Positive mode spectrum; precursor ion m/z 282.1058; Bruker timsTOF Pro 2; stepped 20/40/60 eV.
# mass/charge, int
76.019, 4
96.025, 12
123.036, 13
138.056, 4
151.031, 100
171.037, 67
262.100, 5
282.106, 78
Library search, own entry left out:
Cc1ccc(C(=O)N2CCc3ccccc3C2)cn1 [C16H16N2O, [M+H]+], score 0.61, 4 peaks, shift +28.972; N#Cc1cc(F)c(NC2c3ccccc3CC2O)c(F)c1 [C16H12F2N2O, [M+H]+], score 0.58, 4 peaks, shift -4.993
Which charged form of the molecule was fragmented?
[M+H]+
neutral_monoisotopic_mass:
281.0976
Which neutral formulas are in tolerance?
C12H18ClF2NO2 (-3.2 ppm), C13H13F2N3O2 (+3.3 ppm), C16H12FN3O (+7.4 ppm), C12H15N3O5 (-9.4 ppm); 24 CHNOPSFCl formulas within 10 ppm
Q: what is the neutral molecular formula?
C13H13F2N3O2
Key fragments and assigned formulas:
262.100 C13H13FN3O2+, 171.037 C7H5F2N2O+, 138.056 C7H8NO2+, 76.019 C5H2N+
Groups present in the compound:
amide, pyridine
Candidate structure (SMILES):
FC(F)c1ccc(NC(=O)c2cc(CCC)on2)cn1
